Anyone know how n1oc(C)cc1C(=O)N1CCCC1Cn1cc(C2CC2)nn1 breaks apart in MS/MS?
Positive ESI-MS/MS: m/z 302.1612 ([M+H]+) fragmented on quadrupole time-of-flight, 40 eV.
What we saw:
strong (>30%): 110.0240 [C5H4NO2+] 193.0975 [C10H13N2O2+]
medium (5-30%): 110.0606 [C6H8NO+]
weak (<5%): 82.0657 [C5H8N+] 84.0814 [C5H10N+] 165.1029 [C9H13N2O+]
CCS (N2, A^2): 168.8
